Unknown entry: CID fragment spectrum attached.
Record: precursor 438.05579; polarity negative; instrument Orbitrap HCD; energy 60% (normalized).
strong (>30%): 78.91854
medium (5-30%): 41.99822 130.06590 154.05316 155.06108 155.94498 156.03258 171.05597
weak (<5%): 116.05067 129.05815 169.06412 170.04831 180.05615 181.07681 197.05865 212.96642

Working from [M-H]-: M = 438.05579 + 1.0073 = 439.0631 Da.
Allowing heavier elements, C20H18BrN5O2 fits at -3.0 ppm (RDBE 14).
Fragment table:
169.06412 C10H7N3-, loss of C10H10BrN2O2
155.94498 C5H3BrN-, loss of C15H14N4O2
130.06590 C9H8N-, loss of C11H9BrN4O2
129.05815 C9H7N-, loss of C11H10BrN4O2
78.91854 Br-, loss of C20H17N5O2; bromide
41.99822 CNO-, loss of C19H17BrN4O; cyanate
Substructures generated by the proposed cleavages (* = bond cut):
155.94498 *c1cncc(Br)c1
130.06590 *c1cc2cc(C)ccc2[nH]1
129.05815 *c1cc2cc(C)ccc2[nH]1
On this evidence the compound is 5-BROMO-N-METHYL-N-{2-[5-(5-METHYL-1H-INDOL-2-YL)-1,2,4-OXADIAZOL-3-YL]ETHYL}PYRIDINE-3-CARBOXAMIDE (C20H18BrN5O2), SMILES Cc1ccc2[nH]c(-c3nc(CCN(C)C(=O)c4cncc(Br)c4)no3)cc2c1.
